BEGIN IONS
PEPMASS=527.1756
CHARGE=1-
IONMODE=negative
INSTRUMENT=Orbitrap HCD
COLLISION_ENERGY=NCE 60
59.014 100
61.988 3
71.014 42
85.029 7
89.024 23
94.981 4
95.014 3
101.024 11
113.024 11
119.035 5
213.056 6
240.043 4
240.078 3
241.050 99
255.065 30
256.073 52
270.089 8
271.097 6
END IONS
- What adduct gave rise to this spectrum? [M+HCOO]-
- Candidate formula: C23H30O11
- Which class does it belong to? Stilbene glycosides
- Resolved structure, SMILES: c1(OC)cc(C(CO)C(OC2OC(CO)C(O)C(O)C2O)c2ccc(O)c(OC)c2)ccc1O
